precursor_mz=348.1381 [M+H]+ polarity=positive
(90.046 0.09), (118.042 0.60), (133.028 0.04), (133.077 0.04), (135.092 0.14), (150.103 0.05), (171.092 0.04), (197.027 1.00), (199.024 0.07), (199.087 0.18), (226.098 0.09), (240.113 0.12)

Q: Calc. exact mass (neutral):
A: 347.1304
Q: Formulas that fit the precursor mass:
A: C17H21N3O3S (+1.3 ppm), C12H21F4N3O2S (+5.1 ppm), C19H22ClNO3 (+5.8 ppm), C14H22F5NOS (-9.8 ppm); 71 CHNOPSFCl formulas within 10 ppm
Q: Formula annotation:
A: C17H21N3O3S
Q: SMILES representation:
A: Cn1cc(C2CCCN2C(=O)c2cccc(CS(C)(=O)=O)c2)cn1
Q: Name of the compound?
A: 4-{1-[3-(methanesulfonylmethyl)benzoyl]pyrrolidin-2-yl}-1-methyl-1H-pyrazole
Q: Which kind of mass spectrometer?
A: Bruker timsTOF Pro 2
Q: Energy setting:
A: 40 eV
Q: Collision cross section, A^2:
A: 172.2
